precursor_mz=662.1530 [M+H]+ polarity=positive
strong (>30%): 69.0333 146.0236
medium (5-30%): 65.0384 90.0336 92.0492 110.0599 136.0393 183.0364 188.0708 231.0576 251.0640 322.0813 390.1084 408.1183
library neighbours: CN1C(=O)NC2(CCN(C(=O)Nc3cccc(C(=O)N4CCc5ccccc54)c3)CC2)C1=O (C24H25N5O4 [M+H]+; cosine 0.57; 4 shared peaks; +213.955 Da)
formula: C32H23ClF3N7O4
precursor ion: C32H24ClF3N7O4+
fragments: 183.0364 C8H5F2N2O+; 92.0492 C6H6N+; 90.0336 C6H4N+; 69.0333 C4H5O+
smiles: O=C(Nc1cccc(-c2nc(-c3ccc(NC(=O)c4cccnc4)cc3Cl)no2)c1)Nc1ccc(NC(=O)C2CC2)c(C(F)(F)F)c1
name: EGFR-IN-8
instrument: Orbitrap ID-X
collision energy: NCE 20/30/60 merged
